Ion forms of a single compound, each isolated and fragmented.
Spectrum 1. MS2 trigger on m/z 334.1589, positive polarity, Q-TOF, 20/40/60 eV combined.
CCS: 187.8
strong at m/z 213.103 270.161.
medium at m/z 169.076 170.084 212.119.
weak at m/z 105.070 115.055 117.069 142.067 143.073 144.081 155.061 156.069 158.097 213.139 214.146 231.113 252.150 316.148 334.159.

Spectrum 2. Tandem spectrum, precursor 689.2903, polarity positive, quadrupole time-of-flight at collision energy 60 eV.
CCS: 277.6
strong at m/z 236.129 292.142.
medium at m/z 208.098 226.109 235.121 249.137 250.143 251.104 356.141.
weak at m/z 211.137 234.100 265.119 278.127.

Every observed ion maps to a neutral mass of 333.1516 from 334.1589 as [M+H]+; 333.1505 from 689.2903 as [2M+Na]+.
formula: C17H23N3O2S
fragments: from the [2M+Na]+ precursor, 292.142 C16H19N3NaO+
smiles: Cc1cc(C)cc(-n2nc(C(=O)NCC(C)S(C)=O)cc2C)c1
